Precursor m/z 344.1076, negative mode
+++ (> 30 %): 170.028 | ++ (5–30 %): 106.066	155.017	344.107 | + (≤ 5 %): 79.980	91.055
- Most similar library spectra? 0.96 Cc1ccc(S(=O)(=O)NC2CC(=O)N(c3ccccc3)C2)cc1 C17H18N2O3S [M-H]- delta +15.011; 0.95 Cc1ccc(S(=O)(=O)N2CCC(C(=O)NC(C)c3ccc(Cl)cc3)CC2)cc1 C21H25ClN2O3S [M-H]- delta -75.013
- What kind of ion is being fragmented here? [M-H]-
- Molecular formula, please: C17H19N3O3S
- formula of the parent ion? C17H18N3O3S-
- What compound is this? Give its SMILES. Cc1ccccc1S(=O)(=O)NC1CC(=O)N(C)C1c1cccnc1
- Instrument: Bruker timsTOF Pro 2
- Energy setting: 40 eV
- CCS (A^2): 177.4
